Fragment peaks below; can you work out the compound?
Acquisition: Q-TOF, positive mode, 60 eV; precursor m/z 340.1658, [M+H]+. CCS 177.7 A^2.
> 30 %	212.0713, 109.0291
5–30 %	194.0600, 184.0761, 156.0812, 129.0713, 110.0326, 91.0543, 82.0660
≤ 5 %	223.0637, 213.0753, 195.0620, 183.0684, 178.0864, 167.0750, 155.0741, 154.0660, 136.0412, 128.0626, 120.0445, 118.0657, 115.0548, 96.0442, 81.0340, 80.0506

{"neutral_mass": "339.1583", "fragments": "212.0713 C13H10NO2+; 184.0761 C12H10NO+; 156.0812 C11H10N+; 109.0291 C6H5O2+; 91.0543 C7H7+", "formula": "C19H21N3O3", "rdbe": "11", "smiles": "C(=O)(c1occc1CN1C(=O)Cc2ccccc21)N1CCC(CN)C1"}
